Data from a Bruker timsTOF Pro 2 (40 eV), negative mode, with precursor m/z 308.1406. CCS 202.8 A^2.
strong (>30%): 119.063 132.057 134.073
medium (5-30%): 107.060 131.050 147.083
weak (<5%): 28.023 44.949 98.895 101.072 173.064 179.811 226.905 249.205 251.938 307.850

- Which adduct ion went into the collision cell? [M-H]-
- Seeing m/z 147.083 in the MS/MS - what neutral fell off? C8H7N3O
- Top-ranked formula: C18H19N3O2
- List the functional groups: amide; methoxy; benzene ring; pyrimidine
- Molecular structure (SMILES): COc1cccc(C2CC2C(=O)Nc2cnc(C3CC3)nc2)c1
- Which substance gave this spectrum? N-(2-cyclopropylpyrimidin-5-yl)-2-(3-methoxyphenyl)cyclopropane-1-carboxamide
